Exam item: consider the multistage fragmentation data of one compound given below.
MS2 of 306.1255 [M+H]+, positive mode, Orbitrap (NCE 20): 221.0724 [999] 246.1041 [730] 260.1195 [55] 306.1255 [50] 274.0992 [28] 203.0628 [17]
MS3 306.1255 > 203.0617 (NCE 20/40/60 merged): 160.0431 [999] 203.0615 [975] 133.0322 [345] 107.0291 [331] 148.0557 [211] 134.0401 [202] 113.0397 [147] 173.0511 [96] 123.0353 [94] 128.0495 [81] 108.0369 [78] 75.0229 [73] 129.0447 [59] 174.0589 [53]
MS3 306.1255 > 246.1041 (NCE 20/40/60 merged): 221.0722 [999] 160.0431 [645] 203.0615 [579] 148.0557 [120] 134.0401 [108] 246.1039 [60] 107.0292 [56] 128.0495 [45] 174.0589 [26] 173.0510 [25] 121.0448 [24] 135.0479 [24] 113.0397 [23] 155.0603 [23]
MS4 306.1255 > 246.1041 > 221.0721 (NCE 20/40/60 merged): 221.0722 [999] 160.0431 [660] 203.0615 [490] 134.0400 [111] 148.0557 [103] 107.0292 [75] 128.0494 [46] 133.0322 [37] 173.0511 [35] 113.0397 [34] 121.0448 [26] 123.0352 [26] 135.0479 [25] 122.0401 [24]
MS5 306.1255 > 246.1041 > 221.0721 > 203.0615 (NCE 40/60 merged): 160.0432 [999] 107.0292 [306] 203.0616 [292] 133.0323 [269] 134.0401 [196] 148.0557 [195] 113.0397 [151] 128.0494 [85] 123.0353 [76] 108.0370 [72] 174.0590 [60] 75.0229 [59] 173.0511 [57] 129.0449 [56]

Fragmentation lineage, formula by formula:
C15H17FN3O3+ -(C4H9NO2)-> C11H8FN2O+
C15H17FN3O3+ -(C2H4O2)-> C13H13FN3O+
Q: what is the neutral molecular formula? C15H16FN3O3. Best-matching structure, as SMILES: COC(=O)C(C)NC(=O)c1cc(C)n(-c2cccc(F)c2)n1.
